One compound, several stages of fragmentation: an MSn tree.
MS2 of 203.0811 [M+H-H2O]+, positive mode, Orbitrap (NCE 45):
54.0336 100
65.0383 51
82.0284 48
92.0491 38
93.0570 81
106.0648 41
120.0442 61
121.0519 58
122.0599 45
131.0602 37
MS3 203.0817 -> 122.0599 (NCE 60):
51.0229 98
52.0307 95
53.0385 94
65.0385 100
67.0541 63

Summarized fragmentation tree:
C11H11N2O2+ -(C4H3NO)-> C7H8NO+
{"formula": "C11H12N2O3", "smiles": "Cc1cc(-n2c(C)cc(C(=O)O)c2C)no1"}
